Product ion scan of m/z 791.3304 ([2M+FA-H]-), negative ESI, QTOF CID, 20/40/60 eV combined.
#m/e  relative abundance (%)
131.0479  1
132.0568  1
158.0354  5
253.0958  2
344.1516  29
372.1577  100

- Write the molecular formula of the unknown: C20H19N7O
- Assign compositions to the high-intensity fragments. 372.1577 C20H18N7O-
- List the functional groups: amide, benzene ring, pyrazole
- Which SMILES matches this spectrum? Cc1nn(Cc2ccccc2)c(C)c1C(=O)Nc1cccc(-n2cnnn2)c1
